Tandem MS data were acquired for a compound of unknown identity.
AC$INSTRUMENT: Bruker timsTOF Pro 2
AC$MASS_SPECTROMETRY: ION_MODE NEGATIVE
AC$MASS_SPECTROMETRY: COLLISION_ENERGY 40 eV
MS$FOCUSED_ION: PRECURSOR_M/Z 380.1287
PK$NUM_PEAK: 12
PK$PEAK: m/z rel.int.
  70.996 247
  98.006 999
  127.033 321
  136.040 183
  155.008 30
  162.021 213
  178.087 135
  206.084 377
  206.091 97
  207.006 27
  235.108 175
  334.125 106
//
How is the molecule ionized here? [M+HCOO]-. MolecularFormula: C16H21N3O3S. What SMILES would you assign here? s1cnc(C)c1CNC(=O)NCc1ccc(OCC)c(OC)c1.
